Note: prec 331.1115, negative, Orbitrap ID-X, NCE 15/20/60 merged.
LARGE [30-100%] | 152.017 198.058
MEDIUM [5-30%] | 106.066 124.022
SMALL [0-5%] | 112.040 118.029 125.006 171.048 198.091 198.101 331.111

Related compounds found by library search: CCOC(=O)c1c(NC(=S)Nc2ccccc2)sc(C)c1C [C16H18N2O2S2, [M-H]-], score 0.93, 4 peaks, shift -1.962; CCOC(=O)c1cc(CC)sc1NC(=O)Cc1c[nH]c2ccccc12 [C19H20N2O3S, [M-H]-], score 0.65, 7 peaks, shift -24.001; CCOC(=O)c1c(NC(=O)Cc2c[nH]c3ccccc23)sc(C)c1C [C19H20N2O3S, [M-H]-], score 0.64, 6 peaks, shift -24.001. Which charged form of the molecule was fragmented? [M-H]-. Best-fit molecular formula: C17H20N2O3S. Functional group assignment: ester; urea; benzene ring; thiophene. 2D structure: c1cccc(C)c1NC(=O)Nc1sc(C)c(C)c1C(=O)OCC. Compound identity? ethyl 4,5-dimethyl-2-[(2-toluidinocarbonyl)amino]-3-thiophenecarboxylate.
